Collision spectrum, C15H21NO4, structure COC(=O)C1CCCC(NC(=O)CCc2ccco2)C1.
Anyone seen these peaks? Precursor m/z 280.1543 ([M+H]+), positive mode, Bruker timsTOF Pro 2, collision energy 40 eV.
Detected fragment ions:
79.0540/9 | 81.0332/81 | 81.0697/61 | 83.0854/8 | 95.0493/6 | 108.0810/3
109.0649/12 | 126.0918/100 | 140.1067/2 | 141.0911/6 | 158.1176/8
CCS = 165.1
